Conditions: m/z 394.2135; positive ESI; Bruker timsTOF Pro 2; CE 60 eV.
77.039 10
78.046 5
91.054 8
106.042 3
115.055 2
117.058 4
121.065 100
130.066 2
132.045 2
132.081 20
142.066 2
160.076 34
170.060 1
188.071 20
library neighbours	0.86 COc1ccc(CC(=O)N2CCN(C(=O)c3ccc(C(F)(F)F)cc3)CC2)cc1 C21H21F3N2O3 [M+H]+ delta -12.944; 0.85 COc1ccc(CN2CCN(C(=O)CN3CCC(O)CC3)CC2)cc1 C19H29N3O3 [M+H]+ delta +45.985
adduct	[M+H]+
formula	C23H27N3O3
name	1-(2-{4-[(4-methoxyphenyl)methyl]piperazine-1-carbonyl}phenyl)pyrrolidin-2-one
smiles	COc1ccc(CN2CCN(C(=O)c3ccccc3N3CCCC3=O)CC2)cc1
